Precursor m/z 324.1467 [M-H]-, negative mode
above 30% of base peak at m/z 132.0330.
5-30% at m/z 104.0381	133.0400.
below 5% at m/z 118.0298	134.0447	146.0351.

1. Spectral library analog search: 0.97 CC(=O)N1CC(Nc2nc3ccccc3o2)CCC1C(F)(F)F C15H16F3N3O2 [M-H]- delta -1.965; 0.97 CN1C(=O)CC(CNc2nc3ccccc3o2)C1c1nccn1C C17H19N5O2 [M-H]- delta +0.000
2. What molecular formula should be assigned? C17H19N5O2
3. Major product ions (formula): 104.0381 C6H4N2-
4. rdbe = 11
5. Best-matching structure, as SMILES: CN1C(=O)CC(CNc2nc3ccccc3o2)C1c1cnn(C)c1
6. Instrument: Bruker timsTOF Pro 2
7. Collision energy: 60 eV
8. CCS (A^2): 178.2
